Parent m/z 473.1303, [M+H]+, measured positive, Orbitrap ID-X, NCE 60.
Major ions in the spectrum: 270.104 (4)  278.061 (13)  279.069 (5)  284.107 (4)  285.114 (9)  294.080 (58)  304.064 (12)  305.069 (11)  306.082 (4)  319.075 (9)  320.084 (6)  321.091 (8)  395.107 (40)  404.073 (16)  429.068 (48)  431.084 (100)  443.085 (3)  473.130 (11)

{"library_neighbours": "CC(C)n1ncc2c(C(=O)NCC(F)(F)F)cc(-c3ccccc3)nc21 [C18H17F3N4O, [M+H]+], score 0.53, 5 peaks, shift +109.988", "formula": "C27H22Cl2N4", "neutral_losses": "C3H6 (propene) to 431.084", "rdbe": "18", "smiles": "CC(C)N=c1cc2n(-c3ccc(Cl)cc3)c3ccccc3nc-2cc1Nc1ccc(Cl)cc1", "name": "clofazimine"}
